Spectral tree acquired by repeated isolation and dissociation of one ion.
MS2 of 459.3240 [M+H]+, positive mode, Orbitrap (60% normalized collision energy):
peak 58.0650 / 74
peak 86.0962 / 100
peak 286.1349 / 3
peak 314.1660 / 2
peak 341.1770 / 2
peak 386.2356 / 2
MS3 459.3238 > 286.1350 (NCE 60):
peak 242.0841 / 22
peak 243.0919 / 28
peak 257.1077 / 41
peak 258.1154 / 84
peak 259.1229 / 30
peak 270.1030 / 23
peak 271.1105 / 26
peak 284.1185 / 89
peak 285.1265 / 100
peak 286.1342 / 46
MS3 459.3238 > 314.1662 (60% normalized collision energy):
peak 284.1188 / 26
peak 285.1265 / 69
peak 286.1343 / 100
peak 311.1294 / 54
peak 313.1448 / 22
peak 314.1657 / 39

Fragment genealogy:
C28H39N6+ -(C9H23N3)-> C19H16N3+
C28H39N6+ -(C7H19N3)-> C21H20N3+
Q: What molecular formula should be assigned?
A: C28H38N6
Q: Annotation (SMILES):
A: Cc1cc(NCCCN(C)C)c2ccc3c(ccc4c(NCCCN(C)C)cc(C)nc43)c2n1
